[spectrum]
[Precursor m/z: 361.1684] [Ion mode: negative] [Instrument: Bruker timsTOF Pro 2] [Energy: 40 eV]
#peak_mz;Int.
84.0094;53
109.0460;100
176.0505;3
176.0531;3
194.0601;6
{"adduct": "[M-H]-", "neutral_mass": "362.1754", "precursor_ion": "C18H22FN4O3-", "fragments": "176.0531 C10H7FNO-; 109.0460 C7H6F-; 84.0094 C3H2NO2-", "formula": "C18H23FN4O3", "rdbe": "9", "groups": "alcohol, urea, benzene ring, pyrazole, aryl fluoride", "smiles": "O=C(NCC(O)Cc1cccc(F)c1)Nc1cnn(CC2CCCO2)c1"}
